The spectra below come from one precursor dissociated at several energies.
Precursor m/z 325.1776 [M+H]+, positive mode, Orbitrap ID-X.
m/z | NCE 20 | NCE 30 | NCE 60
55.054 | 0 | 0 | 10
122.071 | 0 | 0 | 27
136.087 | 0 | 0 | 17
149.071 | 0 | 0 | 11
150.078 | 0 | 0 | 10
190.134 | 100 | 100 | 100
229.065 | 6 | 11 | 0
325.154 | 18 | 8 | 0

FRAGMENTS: 190.134 C11H16N3+, 136.087 C7H10N3+, 122.071 C6H8N3+, 55.054 C4H7+
FORMULA: C17H20N6O
SMILES: Cc1cnc(N2CCC(COc3ccc4nccn4n3)CC2)nc1
NAME: 2-[4-({imidazo[1,2-b]pyridazin-6-yloxy}methyl)piperidin-1-yl]-5-methylpyrimidine
